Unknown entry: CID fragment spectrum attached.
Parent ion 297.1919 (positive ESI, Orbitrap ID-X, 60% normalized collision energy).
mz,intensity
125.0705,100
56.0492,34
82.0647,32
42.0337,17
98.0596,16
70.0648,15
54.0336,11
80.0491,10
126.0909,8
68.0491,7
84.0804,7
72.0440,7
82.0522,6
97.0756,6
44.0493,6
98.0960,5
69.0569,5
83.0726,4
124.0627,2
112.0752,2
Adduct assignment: [M+H]+
What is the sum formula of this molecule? C14H24N4O3
Resolved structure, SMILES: C(=O)(CC1CCN(OC)CC1)NC(C)c1nn(C)cc1O
